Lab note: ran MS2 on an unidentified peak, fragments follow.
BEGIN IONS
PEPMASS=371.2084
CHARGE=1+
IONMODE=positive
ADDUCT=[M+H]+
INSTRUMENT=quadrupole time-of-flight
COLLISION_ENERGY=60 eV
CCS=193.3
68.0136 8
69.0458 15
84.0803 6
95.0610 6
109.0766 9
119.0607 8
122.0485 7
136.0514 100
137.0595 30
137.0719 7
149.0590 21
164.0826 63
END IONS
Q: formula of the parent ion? C20H27N4O3+
What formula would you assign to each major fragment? 164.0826 C8H10N3O+, 137.0595 C8H9O2+, 136.0514 C6H6N3O+
Annotate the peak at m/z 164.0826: C8H10N3O+
Which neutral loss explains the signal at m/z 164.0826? C12H17NO2
Assigned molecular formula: C20H26N4O3
Notes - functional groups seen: methoxy, urea, benzene ring, pyrazole
Structural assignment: COc1ccc2c(c1)OC(C)(C)CN(C(=O)Nc1cn(C)nc1C1CC1)C2
